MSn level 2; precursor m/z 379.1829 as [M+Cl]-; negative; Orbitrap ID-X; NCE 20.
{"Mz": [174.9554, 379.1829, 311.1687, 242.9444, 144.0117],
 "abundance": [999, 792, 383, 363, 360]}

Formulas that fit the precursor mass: C17H32N2O3S (+0.4 ppm), C17H30ClFN4 (-2.3 ppm), C14H30F2N2O5 (+3.5 ppm), C22H29FO2 (-4.8 ppm); 12 CHNOPSFCl formulas within 5 ppm. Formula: C17H32N2O3S. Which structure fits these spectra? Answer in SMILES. CCCCC1CCC(CNC(=O)NCC2CCS(=O)(=O)C2)CC1.
